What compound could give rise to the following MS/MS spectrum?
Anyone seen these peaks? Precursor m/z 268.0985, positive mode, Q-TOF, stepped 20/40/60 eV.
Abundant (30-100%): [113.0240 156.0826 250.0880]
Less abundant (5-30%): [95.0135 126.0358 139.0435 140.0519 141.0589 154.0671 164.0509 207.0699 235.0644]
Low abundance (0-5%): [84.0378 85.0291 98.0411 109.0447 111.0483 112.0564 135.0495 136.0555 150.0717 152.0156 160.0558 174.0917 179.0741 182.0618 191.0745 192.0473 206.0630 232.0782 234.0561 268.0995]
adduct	[M+H]+
neutral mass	267.0907
precursor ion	C13H15FNO4+
fragments	250.0880 C13H13FNO3+; 207.0699 C11H10FNO2+; 164.0509 C9H7FNO+; 156.0826 C8H11FNO+; 154.0671 C8H9FNO+; 141.0589 C7H8FNO+; 140.0519 C7H7FNO+; 139.0435 C7H6FNO+
neutral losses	H2O (water) to 250.0880
formula	C13H14FNO4
rdbe	7
groups	carboxylic acid, amide, methoxy, benzene ring, aryl fluoride
smiles	COc1ccc(N(C)C(=O)C2(C(=O)O)CC2)cc1F
